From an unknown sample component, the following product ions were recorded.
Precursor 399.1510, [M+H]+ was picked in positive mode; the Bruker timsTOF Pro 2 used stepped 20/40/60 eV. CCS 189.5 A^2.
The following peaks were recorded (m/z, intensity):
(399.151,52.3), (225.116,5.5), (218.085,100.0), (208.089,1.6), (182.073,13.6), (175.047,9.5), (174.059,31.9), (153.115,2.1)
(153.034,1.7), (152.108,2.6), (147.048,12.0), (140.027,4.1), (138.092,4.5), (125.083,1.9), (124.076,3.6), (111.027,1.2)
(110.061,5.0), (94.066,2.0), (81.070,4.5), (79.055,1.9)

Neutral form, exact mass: 398.1431
Can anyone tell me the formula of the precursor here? C19H28ClN2O3S+
To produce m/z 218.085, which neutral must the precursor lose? C10H12ClN
Suggest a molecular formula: C19H27ClN2O3S
Unsaturation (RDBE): 7
Deduced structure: C1CCC(CC(=O)N2CCN(c3ccc(Cl)cc3)CC2(C)C)CS1(=O)=O
